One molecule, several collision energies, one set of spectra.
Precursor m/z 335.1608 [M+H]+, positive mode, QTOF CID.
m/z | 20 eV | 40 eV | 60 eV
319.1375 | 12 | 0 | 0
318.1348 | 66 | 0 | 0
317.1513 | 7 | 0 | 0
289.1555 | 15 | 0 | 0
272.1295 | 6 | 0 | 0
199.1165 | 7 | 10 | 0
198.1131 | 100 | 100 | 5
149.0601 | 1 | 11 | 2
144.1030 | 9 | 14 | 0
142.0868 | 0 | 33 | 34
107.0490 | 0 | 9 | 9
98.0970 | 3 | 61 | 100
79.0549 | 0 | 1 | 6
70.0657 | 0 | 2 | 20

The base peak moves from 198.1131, C10H16NO3+, at the lowest energy to 98.0970, C6H12N+, at the highest.
FRAGMENTS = 318.1348 C17H20NO5+; 289.1555 C16H21N2O3+; 198.1131 C10H16NO3+; 149.0601 C9H9O2+; 144.1030 C7H14NO2+; 142.0868 C7H12NO2+; 98.0970 C6H12N+; 70.0657 C4H8N+
FORMULA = C17H22N2O5
SMILES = O=C(CCOc1ccc(C(N)=O)cc1)N1CCCC(C)C1C(=O)O
